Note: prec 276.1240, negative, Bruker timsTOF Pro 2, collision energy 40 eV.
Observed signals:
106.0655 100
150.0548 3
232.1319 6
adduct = [M-H]-
formula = C15H19NO4
smiles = Cc1cc(NC(=O)C2CCOC(C)C2)ccc1C(=O)O
